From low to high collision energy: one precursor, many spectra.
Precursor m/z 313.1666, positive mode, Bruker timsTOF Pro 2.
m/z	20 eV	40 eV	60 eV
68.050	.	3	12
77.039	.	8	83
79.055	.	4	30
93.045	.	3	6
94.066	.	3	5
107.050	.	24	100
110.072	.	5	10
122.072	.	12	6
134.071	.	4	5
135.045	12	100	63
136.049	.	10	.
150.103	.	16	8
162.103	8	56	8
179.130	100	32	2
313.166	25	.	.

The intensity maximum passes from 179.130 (C9H15N4+) at low energy to 107.050 (C7H7O+) at high energy.
Ionized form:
[M+H]+
Which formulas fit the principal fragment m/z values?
179.130 C9H15N4+; 162.103 C9H12N3+; 150.103 C8H12N3+; 135.045 C8H7O2+; 122.072 C6H8N3+; 107.050 C7H7O+; 79.055 C6H7+; 77.039 C6H5+
Formula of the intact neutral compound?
C17H20N4O2
What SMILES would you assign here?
Cc1cc(O)ccc1C(=O)NCc1nnc(C2CC2)n1C1CC1
